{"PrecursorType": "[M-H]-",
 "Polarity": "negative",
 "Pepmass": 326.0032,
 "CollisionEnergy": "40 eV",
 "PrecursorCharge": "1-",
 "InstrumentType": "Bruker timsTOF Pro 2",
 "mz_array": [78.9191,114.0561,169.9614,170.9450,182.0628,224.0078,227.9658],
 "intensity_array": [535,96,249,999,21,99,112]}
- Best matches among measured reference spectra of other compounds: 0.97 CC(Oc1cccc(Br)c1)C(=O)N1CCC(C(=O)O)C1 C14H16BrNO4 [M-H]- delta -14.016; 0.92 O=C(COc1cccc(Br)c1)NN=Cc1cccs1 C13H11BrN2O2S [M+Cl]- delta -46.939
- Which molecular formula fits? C13H14BrNO4
- Predicted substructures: carboxylic acid, amide, benzene ring, pyrrolidine, aryl bromide
- 2D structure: O=C(O)C1CCN(C(=O)COc2cccc(Br)c2)C1
